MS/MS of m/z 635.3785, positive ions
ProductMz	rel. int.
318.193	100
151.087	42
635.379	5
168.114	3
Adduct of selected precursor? [2M+H]+
Elemental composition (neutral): C16H23N5O2
Which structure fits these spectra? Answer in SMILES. [nH]1c(CNc2nnc(CC3CCCC3)o2)ccc1C(=O)N(C)C
Instrument: Bruker timsTOF Pro 2
Which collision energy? 20 eV
CCS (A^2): 250.9
